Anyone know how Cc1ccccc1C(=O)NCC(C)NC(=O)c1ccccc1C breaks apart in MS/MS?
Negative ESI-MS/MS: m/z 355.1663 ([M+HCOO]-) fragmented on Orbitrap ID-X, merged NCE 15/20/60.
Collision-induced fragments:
#1 [309.1609,100] [C19H21N2O2-]
#2 [134.0605,18] [C8H8NO-]
#3 [44.9977,39]
#4 [41.9980,21] [CNO-]
